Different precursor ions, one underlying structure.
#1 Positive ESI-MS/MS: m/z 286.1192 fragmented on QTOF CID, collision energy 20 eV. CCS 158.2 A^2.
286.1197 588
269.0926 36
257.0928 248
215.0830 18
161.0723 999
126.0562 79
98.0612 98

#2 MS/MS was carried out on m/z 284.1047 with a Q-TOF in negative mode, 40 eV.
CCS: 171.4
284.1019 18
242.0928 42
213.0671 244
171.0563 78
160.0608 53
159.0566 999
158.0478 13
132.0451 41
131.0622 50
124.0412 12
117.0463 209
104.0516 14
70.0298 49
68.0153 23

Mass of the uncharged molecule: 285.1119 from 286.1192 as [M+H]+, 285.1120 from 284.1047 as [M-H]-.
1. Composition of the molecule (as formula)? C15H15N3O3
2. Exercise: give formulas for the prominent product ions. from the [M-H]- precursor, 213.0671 C12H9N2O2-; 171.0563 C10H7N2O-; 159.0566 C9H7N2O-; 131.0622 C8H7N2-; 70.0298 C3H4NO-
3. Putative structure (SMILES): O=C1CCC(C(=O)Nc2cccc(-c3ncco3)c2)CN1
